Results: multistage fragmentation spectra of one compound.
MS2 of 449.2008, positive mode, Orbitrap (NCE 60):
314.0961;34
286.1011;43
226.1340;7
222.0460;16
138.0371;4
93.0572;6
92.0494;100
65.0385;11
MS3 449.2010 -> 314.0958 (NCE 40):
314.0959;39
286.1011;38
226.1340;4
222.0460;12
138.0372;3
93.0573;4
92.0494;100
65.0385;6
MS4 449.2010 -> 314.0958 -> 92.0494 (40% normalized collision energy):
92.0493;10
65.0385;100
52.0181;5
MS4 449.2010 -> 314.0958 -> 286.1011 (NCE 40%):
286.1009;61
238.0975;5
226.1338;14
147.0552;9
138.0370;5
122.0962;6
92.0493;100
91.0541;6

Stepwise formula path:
C25H29N4O2S+ -(C9H13N)-> C16H16N3O2S+ -(C10H10N2O2S)-> C6H6N+
C25H29N4O2S+ -(C9H13N)-> C16H16N3O2S+ -(CO)-> C15H16N3OS+
Q: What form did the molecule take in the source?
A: [M+H]+
Q: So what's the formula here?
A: C25H28N4O2S
Q: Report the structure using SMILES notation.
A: Cc1cc(C)c(NC(=O)CSc2nc(=O)n(Cc3ccncc3)c3c2CCCC3)c(C)c1
